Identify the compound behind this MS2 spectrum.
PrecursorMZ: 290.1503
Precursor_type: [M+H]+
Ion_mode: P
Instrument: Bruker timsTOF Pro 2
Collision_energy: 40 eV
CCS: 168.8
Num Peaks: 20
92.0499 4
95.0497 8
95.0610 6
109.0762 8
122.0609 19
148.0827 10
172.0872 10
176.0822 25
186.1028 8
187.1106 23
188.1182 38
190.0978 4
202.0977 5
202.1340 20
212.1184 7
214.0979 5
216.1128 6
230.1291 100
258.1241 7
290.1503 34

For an [M+H]+ ion, the uncharged species has mass 290.1503 - 1.0073 = 289.1430 Da.
Even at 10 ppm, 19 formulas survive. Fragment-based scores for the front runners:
C15H19N3O3 +1.3 ppm, 100%
C13H24NO4P -4.4 ppm, 87%
C9H20N7O2P +4.9 ppm, 92%
C8H16FN9O2 +6.7 ppm, 100%
Tied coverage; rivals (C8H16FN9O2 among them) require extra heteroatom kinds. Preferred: C15H19N3O3, +1.3 ppm, RDBE 8.
So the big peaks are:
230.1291 C13H16N3O+, loss of C2H4O2
202.1340 C12H16N3+, loss of C3H4O3
188.1182 C11H14N3+, loss of C4H6O3
176.0822 C9H10N3O+, loss of C6H10O2
172.0872 C10H10N3+, loss of C5H10O3
Parts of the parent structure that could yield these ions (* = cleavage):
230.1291 *C1CCc2nnc(-c3cc(C)oc3C)n2CC1
The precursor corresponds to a C15H19N3O3 species with structure COC(=O)C1CCc2nnc(-c3cc(C)oc3C)n2CC1.
